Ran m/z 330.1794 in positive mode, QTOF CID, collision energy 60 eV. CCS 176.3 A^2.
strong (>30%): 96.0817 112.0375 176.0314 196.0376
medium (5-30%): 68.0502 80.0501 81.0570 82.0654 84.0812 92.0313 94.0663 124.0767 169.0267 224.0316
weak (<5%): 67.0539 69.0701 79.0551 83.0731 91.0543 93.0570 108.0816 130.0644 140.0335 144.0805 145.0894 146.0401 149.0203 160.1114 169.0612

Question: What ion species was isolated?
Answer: [M+H]+
Question: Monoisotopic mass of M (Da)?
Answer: 329.1715
Question: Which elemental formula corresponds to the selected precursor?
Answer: C16H23F3N3O+
Question: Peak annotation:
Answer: 176.0314 C7H5F3NO+, 124.0767 C7H10NO+, 112.0375 C3H5F3N+, 96.0817 C6H10N+, 92.0313 C3H4F2N+, 84.0812 C5H10N+, 82.0654 C5H8N+, 68.0502 C4H6N+
Question: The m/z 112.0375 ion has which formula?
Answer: C3H5F3N+
Question: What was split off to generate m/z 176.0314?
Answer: C9H18N2
Question: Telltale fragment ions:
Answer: 84.0812 = tetrahydropyridinium (piperidine type)
Question: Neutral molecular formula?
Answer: C16H22F3N3O
Question: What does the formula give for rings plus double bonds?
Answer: 6
Question: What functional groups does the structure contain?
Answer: amide; tertiary amine; aniline nitrogen; benzene ring; piperidine; trifluoromethyl
Question: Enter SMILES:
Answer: Cc1ccc(NC2CCN(CC(=O)NCC(F)(F)F)CC2)cc1
